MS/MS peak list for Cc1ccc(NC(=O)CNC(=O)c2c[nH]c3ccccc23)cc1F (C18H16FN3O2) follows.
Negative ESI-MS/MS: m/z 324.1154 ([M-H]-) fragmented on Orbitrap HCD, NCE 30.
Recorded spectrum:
**S [above 30% of base peak]** 116.050,207.057
**M [5-30%]** 41.998,181.077
